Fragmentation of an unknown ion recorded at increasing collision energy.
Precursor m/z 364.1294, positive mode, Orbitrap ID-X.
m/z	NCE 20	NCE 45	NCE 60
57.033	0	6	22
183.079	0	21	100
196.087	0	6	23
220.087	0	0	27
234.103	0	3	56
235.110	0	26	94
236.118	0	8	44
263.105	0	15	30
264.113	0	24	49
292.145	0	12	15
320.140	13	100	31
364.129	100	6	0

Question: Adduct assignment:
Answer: [M+H]+
Question: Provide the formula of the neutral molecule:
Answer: C20H17N3O4
Question: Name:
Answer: 9-Aminocamptothecin
Question: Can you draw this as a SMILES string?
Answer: CCC1(O)C(=O)OCc2c1cc1n(c2=O)Cc2cc3c(N)cccc3nc2-1
